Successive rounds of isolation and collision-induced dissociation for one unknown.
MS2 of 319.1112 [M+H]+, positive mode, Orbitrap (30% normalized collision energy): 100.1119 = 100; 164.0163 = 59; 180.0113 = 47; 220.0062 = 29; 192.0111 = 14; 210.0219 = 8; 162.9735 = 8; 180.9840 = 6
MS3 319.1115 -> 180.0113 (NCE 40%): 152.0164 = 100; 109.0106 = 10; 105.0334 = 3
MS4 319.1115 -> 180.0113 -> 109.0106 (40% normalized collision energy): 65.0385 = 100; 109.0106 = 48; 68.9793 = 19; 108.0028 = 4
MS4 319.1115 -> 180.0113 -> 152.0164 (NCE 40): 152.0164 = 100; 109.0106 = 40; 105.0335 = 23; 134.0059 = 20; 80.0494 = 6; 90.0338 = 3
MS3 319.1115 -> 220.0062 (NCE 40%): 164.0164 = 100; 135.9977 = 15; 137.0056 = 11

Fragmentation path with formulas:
C16H19N2O3S+ -(C8H13NO)-> C8H6NO2S+ -(CO)-> C7H6NOS+
C16H19N2O3S+ -(C6H13N)-> C10H6NO3S+
1. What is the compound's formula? C16H18N2O3S
2. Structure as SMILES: CC1CCCCN1C(=O)Cn1c(=O)sc2ccccc2c1=O
